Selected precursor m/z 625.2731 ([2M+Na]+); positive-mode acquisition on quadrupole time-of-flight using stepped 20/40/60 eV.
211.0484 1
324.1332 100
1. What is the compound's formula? C16H19N3O3
2. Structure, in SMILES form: O=C(NCCc1noc2ccccc12)N1CC2C(CO)C2C1
